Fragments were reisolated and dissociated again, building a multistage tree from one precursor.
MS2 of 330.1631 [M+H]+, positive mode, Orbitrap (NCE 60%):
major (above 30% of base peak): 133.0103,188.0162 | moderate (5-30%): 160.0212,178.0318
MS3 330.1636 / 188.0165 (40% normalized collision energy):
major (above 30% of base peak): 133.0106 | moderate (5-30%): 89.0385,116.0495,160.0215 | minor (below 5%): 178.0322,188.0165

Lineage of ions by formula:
C18H24N3OS+, minus C8H18N2 gives C10H6NOS+
formula: C18H23N3OS
smiles: c1(C(=O)N2CCN(CC(C)C)CC2)ccc(-c2cccs2)nc1
name: 1-(2-METHYLPROPYL)-4-[6-(THIOPHEN-2-YL)PYRIDINE-3-CARBONYL]PIPERAZINE
